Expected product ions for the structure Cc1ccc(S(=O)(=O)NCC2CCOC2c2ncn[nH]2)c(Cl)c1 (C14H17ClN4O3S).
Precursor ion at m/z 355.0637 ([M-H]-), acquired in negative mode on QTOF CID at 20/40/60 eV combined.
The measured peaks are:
203.989|1000 C7H7ClNO2S-
355.064|528 C14H16ClN4O3S-
77.966|196 NO2S-
140.027|102
108.057|87 C5H6N3-
104.051|76
138.067|67 C6H8N3O-
168.012|48 C7H6NO2S-
CCS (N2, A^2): 177.4
